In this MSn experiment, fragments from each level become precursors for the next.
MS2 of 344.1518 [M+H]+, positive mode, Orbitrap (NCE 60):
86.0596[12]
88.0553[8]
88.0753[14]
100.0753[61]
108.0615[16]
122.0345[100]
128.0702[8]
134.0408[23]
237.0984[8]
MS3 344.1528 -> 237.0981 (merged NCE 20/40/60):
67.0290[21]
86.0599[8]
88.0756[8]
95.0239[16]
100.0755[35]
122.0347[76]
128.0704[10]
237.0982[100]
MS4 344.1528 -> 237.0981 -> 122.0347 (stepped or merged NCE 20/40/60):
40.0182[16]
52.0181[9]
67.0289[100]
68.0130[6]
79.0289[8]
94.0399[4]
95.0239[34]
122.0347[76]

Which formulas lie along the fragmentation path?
C14H20F2N5O3+ -(C4H7F2N)-> C10H13N4O3+ -(C5H9NO2)-> C5H4N3O+
Formula	C14H19F2N5O3
Smiles	O=C(Cn1cc(NC(=O)N2CCC(F)(F)C2)cn1)N1CCOCC1
